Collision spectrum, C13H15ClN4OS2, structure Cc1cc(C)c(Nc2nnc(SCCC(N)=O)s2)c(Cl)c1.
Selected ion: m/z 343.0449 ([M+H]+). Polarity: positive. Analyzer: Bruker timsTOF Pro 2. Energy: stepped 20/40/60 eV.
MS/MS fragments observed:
ProductMz           relative abundance  annotation
-----------------------------------------------------------
120.0809            3                   C8H10N+
145.0764            5
154.0426            10
178.0568            4
179.0376            4
179.0642            16
180.0454            9
181.0533            6
199.0098            4
272.0085            100                 C10H11ClN3S2+
326.0194            31                  C13H13ClN3OS2+
CCS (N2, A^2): 174.8
